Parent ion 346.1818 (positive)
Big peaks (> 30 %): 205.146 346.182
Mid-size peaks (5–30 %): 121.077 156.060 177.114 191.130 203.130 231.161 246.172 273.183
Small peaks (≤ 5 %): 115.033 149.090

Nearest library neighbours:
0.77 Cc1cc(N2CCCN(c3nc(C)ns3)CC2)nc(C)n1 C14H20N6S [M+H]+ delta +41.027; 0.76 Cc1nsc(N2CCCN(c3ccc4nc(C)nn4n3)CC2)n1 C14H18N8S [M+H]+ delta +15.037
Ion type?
[M+H]+
Which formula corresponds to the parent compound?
C16H23N7S
Rings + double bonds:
9
Structure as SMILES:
C1CN(c2nc(C)ns2)CCCN1c1cc(N2CCCC2)ncn1
Which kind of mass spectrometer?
Bruker timsTOF Pro 2
Which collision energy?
20/40/60 eV combined
CCS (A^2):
175.3
